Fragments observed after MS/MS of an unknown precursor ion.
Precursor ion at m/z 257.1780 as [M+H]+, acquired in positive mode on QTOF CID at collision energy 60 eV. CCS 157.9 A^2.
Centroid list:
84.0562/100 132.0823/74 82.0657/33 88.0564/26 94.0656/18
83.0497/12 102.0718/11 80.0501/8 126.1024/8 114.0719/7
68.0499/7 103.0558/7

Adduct [M+H]+ -> M = 257.1780 - 1.0073 = 256.1707 Da
The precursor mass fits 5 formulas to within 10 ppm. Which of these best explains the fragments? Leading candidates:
C14H25ClN2 +0.4 ppm, 21%
C12H21FN4O +3.1 ppm, 100%
C12H24N4S -5.6 ppm, 56%
C15H20N4 +7.5 ppm, 82%
The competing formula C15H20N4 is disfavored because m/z 88.0564, explained by C12H21FN4O as C4H7FN+, is not a subformula ion of it.
Of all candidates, C12H21FN4O explains the product ions best (+3.1 ppm, RDBE 4).
Product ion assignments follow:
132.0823 C6H11FNO+, loss of C6H11N3
126.1024 C6H12N3+, loss of C6H10FNO
114.0719 C6H9FN+, loss of C6H13N3O
102.0718 C5H9FN+, loss of C7H13N3O
94.0656 C6H8N+, loss of C6H14FN3O
88.0564 C4H7FN+, loss of C8H15N3O
84.0562 C3H6N3+, loss of C9H16FNO
83.0497 C5H7O+, loss of C7H15FN4
82.0657 C5H8N+, loss of C7H14FN3O
These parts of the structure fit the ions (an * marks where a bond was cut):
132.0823 *CN1CC(F)CC1CO
126.1024 *c1nnc(C)n1CCC
114.0719 *CC1CC(F)CN1C*
88.0564 *C1CC(F)CN1*
Final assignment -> [(2S,4S)-4-fluoro-1-[(5-methyl-4-propyl-4H-1,2,4-triazol-3-yl)methyl]pyrrolidin-2-yl]methanol, C12H21FN4O, CCCn1c(C)nnc1CN1CC(F)CC1CO
